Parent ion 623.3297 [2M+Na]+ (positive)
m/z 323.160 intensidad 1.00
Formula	C15H20N6O
Rdbe	9
Instrument	Bruker timsTOF Pro 2
Collision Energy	60 eV
Ccs	254.3
